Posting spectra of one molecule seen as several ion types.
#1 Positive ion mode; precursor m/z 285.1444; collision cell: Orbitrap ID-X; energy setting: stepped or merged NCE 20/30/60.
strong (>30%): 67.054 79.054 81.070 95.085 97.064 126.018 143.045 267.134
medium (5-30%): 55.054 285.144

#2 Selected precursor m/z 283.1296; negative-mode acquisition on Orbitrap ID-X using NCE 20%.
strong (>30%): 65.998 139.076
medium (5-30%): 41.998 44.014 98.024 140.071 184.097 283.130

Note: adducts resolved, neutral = 284.1371 from 285.1444 as [M+H]+, 284.1369 from 283.1296 as [M-H]-.
Formula: C13H20N2O5
Fragments: from the [M+H]+ precursor, 267.134 C13H19N2O4+; 143.045 C5H7N2O3+; 126.018 C5H4NO3+; 95.085 C7H11+; 79.054 C6H7+
Smiles: COc1cc(C(=O)NC(CCO)C2CCOCC2)on1
